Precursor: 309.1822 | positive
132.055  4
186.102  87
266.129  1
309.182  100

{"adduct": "[M+H]+", "candidate_formulas": "C17H20N6 (-0.1 ppm), C9H21F5N6 (+0.4 ppm), C14H29O5P (-1.1 ppm), C16H24F4O (-4.6 ppm), C14H26F2N2OS (+5.0 ppm); 13 CHNOPSFCl formulas within 5 ppm", "formula": "C17H20N6", "smiles": "Cc1cnc(N(C)C2CCCN(c3ncccc3C#N)C2)nc1", "instrument": "Orbitrap ID-X", "collision_energy": "NCE 20%"}
